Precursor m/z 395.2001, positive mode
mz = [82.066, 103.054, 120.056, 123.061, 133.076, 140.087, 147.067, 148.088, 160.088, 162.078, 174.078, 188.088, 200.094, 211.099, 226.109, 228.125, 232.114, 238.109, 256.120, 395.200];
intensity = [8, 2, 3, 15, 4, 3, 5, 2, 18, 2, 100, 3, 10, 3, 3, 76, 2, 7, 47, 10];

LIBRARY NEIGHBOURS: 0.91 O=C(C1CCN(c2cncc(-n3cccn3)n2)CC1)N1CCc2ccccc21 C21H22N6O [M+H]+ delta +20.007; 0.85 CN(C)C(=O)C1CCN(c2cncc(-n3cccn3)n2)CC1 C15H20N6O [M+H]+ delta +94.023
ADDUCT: [M+H]+
FORMULA: C21H23FN6O
FRAGMENTS: 256.120 C13H14N5O+, 123.061 C8H8F+, 82.066 C5H8N+
GROUPS: amide; benzene ring; piperidine; pyrazole; aryl fluoride
SMILES: c1ncc(-n2cccn2)nc1N1CCC(C(=O)NCCc2ccccc2F)CC1
INSTRUMENT: Bruker timsTOF Pro 2
COLLISION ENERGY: 40 eV
CCS: 191.6
